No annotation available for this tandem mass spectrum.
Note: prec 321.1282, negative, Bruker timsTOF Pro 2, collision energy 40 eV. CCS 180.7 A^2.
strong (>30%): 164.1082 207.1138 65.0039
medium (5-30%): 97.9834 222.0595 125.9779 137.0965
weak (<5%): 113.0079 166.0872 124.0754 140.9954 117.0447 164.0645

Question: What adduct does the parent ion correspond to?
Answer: [M-H]-
Question: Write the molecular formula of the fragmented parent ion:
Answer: C16H21N2O3S-
Question: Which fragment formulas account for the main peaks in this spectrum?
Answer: 222.0595 C11H12NO2S-, 207.1138 C11H15N2O2-, 164.1082 C10H14NO-, 137.0965 C9H13O-, 125.9779 C5H2O2S-, 113.0079 C5H5OS-, 97.9834 C4H2OS-, 65.0039 C4HO-
Question: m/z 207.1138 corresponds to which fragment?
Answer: C11H15N2O2-
Question: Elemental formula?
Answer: C16H22N2O3S
Question: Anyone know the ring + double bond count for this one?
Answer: 7
Question: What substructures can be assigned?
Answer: amide, thioether, furan
Question: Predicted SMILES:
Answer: C=CCNC(=O)C1(NC(=O)c2ccc(SC)o2)CCCCC1
